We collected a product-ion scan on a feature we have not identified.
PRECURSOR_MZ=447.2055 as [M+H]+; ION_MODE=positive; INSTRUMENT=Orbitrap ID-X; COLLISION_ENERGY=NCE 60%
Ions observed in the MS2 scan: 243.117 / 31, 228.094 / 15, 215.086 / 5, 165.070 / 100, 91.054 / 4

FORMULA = C28H25F3N2
SMILES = Cc1nc(CC2(C(F)(F)F)CC2)cn1C(c1ccccc1)(c1ccccc1)c1ccccc1
